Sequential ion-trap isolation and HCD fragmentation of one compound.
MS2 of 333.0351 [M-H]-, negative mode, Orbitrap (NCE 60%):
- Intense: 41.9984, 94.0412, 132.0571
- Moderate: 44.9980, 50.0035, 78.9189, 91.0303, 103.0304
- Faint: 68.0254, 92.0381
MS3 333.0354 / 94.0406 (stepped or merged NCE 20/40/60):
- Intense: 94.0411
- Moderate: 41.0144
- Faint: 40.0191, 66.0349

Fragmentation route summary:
C14H14BrN4O-, minus C10H10BrNO gives C4H4N3-
FORMULA	C14H15BrN4O
SMILES	CC(NC(=O)C1(c2cccc(Br)c2)CC1)c1ncn[nH]1
